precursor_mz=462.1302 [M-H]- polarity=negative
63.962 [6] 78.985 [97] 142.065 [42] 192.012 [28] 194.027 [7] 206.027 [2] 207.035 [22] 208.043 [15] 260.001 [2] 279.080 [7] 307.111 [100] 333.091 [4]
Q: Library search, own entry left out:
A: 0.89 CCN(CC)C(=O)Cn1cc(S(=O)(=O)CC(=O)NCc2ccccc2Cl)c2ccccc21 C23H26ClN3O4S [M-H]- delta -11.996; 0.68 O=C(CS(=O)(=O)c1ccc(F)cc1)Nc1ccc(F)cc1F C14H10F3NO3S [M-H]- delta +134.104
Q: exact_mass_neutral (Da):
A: 463.1377
Q: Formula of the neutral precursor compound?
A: C22H23F2N3O4S
Q: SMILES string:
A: CCN(CC)C(=O)Cn1cc(S(=O)(=O)CC(=O)Nc2ccc(F)cc2F)c2ccccc21
Q: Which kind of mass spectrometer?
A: Orbitrap ID-X
Q: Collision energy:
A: NCE 30%
